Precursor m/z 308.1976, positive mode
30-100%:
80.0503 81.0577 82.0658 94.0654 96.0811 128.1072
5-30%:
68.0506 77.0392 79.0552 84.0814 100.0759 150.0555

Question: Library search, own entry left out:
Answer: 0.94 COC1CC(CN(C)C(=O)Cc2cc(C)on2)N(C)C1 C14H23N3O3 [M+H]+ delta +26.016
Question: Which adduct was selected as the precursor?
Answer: [M+H]+
Question: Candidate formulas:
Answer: C16H25N3O3 (+2.4 ppm), C14H30NO4P (-3.0 ppm), C10H26N7O2P (+5.7 ppm), C9H22FN9O2 (+7.4 ppm), C16H28ClF2N (+8.1 ppm); 14 CHNOPSFCl formulas within 10 ppm
Question: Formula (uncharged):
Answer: C16H25N3O3
Question: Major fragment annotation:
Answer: 150.0555 C8H8NO2+; 128.1072 C7H14NO+; 96.0811 C6H10N+; 94.0654 C6H8N+; 84.0814 C5H10N+; 82.0658 C5H8N+; 81.0577 C5H7N+; 80.0503 C5H6N+
Question: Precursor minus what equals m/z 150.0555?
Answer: C8H18N2O
Question: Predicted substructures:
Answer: amide; methoxy; tertiary amine; pyrrolidine
Question: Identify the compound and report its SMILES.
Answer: COC1CC(CN(C)C(=O)c2coc(CC3CC3)n2)N(C)C1
Question: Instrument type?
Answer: Bruker timsTOF Pro 2
Question: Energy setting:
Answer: 60 eV
Question: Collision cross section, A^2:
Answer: 174.3
